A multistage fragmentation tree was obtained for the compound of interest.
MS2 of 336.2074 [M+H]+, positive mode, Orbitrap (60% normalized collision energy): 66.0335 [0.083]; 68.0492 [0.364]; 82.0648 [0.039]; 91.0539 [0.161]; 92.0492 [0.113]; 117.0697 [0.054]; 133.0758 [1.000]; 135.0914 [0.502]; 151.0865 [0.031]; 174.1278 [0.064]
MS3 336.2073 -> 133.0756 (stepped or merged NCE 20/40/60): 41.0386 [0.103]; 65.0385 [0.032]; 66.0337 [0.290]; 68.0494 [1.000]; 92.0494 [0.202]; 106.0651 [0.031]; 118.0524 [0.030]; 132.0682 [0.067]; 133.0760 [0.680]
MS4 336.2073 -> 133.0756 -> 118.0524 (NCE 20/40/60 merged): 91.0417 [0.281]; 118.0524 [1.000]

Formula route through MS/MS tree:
C21H26N3O+ -(C13H17NO)-> C8H9N2+ -(CH3)-> C7H6N2+
{"formula": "C21H25N3O", "smiles": "Cc1cc(C(=O)N2CCC(Cc3ccccc3)CC2)nc(C2CC2)n1"}
